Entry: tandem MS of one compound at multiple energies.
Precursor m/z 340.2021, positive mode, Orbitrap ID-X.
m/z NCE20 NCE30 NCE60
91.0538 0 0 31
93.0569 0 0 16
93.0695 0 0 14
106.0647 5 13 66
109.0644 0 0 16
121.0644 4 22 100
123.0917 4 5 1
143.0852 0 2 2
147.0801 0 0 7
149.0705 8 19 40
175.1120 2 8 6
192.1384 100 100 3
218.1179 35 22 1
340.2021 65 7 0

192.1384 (C12H18NO+) dominates at low energy and 121.0644 (C8H9O+) at high energy.
Q: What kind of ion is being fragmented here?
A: [M+H]+
Q: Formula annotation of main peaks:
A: 218.1179 C13H16NO2+, 192.1384 C12H18NO+, 149.0705 C8H9N2O+, 121.0644 C8H9O+, 109.0644 C7H9O+, 106.0647 C7H8N+, 93.0695 C7H9+, 93.0569 C6H7N+
Q: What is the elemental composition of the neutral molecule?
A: C20H25N3O2
Q: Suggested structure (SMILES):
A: COc1ccccc1CC1CCCN1C(=O)NCCc1cccnc1
